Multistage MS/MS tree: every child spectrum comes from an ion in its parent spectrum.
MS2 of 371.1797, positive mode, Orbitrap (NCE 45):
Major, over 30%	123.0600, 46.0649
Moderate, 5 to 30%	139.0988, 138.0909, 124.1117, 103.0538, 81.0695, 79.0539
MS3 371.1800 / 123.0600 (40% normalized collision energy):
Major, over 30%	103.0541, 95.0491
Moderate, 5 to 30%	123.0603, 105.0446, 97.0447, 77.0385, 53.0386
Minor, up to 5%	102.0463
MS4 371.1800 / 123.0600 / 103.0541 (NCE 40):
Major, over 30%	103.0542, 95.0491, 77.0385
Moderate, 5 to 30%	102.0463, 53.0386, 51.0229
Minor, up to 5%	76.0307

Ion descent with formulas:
C18H28FN2O3S+, minus C10H20N2O3S gives C8H8F+, minus FH gives C8H7+
adduct: [M+H]+
formula: C18H27FN2O3S
smiles: CN(C)C1CCC2C(C1)OCCN2S(=O)(=O)CCc1ccc(F)cc1
